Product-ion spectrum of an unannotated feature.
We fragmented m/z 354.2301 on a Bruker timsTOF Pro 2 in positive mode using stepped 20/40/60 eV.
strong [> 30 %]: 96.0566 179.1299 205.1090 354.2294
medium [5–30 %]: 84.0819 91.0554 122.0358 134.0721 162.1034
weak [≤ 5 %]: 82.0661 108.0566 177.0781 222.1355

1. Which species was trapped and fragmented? [M+H]+
2. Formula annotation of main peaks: 205.1090 C10H13N4O+, 179.1299 C9H15N4+, 134.0721 C7H8N3+, 96.0566 C4H6N3+, 84.0819 C5H10N+
3. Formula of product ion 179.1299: C9H15N4+
4. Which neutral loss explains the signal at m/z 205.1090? C10H15N
5. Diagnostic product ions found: 91.0554 = benzyl/tropylium, 84.0819 = tetrahydropyridinium (piperidine type)
6. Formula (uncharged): C20H27N5O
7. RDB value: 10
8. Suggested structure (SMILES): CC(CCc1ccccc1)NC(=O)N1CCC(Nc2cccnn2)CC1
